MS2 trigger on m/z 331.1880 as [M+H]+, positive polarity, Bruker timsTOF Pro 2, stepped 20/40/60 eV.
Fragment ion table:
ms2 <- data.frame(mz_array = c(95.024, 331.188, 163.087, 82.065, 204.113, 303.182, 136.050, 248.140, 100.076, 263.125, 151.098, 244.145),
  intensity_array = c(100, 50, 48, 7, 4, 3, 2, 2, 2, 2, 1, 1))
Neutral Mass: 330.1804
Formula: C16H22N6O2
Rdbe: 9
Smiles: O=C(c1ccn(C2CCCC2)n1)N1CCC(O)(Cn2ccnn2)C1
